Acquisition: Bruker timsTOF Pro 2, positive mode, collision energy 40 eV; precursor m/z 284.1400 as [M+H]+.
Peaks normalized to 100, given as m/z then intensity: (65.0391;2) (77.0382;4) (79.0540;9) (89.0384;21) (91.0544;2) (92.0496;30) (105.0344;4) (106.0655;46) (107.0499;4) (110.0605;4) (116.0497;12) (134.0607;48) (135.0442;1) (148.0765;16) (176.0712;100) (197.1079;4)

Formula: C16H17N3O2
Smiles: CC(=O)NCc1ccc(C(=O)Nc2ncccc2C)cc1
